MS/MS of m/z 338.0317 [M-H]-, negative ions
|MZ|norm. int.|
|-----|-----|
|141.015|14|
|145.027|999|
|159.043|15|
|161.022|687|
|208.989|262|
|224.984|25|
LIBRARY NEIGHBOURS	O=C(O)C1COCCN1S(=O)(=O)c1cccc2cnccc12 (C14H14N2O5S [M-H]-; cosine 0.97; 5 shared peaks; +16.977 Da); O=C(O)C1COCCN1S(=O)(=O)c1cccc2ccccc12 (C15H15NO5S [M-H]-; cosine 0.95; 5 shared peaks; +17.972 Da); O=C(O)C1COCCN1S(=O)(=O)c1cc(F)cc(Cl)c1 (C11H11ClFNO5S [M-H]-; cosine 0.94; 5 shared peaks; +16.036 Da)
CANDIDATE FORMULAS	C12H12F3NO5S (+0.4 ppm), C17H9NO7 (+3.2 ppm), C10H16Cl2N5O2P (-8.5 ppm); 103 CHNOPSFCl formulas within 10 ppm
FORMULA	C12H12F3NO5S
SMILES	O=C(O)C1COCCN1S(=O)(=O)c1ccc(C(F)(F)F)cc1
NAME	4-[4-(trifluoromethyl)benzenesulfonyl]morpholine-3-carboxylic acid
INSTRUMENT	Bruker timsTOF Pro 2
COLLISION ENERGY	40 eV
CCS	177.6
